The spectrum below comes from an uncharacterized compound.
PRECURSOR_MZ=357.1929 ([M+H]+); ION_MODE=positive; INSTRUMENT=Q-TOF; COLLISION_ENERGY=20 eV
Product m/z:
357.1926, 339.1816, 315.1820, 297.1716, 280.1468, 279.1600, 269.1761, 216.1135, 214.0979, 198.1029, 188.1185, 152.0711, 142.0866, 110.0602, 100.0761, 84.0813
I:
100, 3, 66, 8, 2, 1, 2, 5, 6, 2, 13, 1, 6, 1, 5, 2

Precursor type [M+H]+; M(neutral) = 357.1929 - 1.0073 = 356.1856 Da.
Within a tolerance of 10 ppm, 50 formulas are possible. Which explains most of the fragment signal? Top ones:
C19H24N4O3 +2.2 ppm, 100%
C17H29N2O4P -2.4 ppm, 100%
C18H29ClN2O3 -2.9 ppm, 100%
C10H29N8O2PS -4.4 ppm, 100%
Tied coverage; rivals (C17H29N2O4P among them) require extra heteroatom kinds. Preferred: C19H24N4O3, +2.2 ppm, RDBE 10.
The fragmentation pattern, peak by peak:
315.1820 C17H23N4O2+, loss of ketene (C2H2O)
297.1716 C17H21N4O+, loss of C2H4O2
216.1135 C12H14N3O+, loss of C7H11NO2
214.0979 C12H12N3O+, loss of C7H13NO2
188.1185 C11H14N3+, loss of C8H11NO3
142.0866 C7H12NO2+, loss of C12H13N3O
100.0761 C5H10NO+, loss of C14H15N3O2
Annotated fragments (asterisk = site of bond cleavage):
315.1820 *N1CCCC(O)(C(=O)Nc2cnn(-c3ccc(C)cc3C)c2)C1
297.1716 *N1CCCC(*)(C(=O)Nc2cnn(-c3ccc(C)cc3C)c2)C1
216.1135 *C(=O)Nc1cnn(-c2ccc(C)cc2C)c1
214.0979 *C(=O)Nc1cnn(-c2ccc(C)cc2C)c1
Structure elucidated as CC(=O)N1CCCC(O)(C(=O)Nc2cnn(-c3ccc(C)cc3C)c2)C1; its formula is C19H24N4O3.
